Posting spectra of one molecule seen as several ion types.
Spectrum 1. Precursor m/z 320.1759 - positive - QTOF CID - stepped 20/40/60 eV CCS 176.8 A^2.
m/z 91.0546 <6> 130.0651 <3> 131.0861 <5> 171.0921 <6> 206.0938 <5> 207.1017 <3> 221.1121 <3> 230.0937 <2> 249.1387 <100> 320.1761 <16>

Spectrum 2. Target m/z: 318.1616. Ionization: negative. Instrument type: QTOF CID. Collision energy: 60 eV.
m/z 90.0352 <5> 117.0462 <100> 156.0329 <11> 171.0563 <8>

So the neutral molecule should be 319.1686 from 320.1759 as [M+H]+, 319.1689 from 318.1616 as [M-H]-.
What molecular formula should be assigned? C20H21N3O
Can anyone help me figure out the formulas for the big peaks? from the [M-H]- precursor, 171.0563 C10H7N2O-, 156.0329 C9H4N2O-, 117.0462 C7H5N2-, 90.0352 C6H4N-
Any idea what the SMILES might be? CC(NC(c1ccccc1)C1CC1)C(=O)Nc1cccc(C#N)c1
Any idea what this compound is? N-(3-cyanophenyl)-2-{[cyclopropyl(phenyl)methyl]amino}propanamide
